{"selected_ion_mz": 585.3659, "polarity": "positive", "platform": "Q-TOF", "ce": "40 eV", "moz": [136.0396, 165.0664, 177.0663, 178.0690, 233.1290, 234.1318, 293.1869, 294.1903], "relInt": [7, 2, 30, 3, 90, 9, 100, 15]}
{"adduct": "[2M+H]+", "formula": "C16H24N2O3", "fragments": "293.1869 C16H25N2O3+, 233.1290 C13H17N2O2+, 177.0663 C9H9N2O2+, 136.0396 C7H6NO2+", "smiles": "CCCOC1CCCN(C(=O)c2ccn(C)c(=O)c2)CC1"}
